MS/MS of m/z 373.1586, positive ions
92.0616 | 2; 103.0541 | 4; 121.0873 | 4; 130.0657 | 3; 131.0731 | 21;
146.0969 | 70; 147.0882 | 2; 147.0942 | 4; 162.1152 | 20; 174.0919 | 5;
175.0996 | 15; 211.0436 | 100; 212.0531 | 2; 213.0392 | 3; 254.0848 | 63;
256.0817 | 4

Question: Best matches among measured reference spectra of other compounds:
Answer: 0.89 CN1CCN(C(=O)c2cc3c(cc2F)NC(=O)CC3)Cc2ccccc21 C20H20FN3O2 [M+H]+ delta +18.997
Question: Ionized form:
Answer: [M+H]+
Question: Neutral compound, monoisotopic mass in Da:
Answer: 372.1508
Question: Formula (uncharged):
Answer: C20H24N2O3S
Question: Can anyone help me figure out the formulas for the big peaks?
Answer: 254.0848 C12H16NO3S+, 211.0436 C10H11O3S+, 175.0996 C11H13NO+, 174.0919 C11H12NO+, 162.1152 C10H14N2+, 146.0969 C10H12N+, 131.0731 C9H9N+, 103.0541 C8H7+
Question: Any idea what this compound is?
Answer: 4-(4-ethyl-3-methanesulfonylbenzoyl)-1-methyl-2,3,4,5-tetrahydro-1H-1,4-benzodiazepine
Question: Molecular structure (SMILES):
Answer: CCc1ccc(C(=O)N2CCN(C)c3ccccc3C2)cc1S(C)(=O)=O
Question: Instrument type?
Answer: Bruker timsTOF Pro 2
Question: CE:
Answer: 40 eV
Question: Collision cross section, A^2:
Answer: 187.1
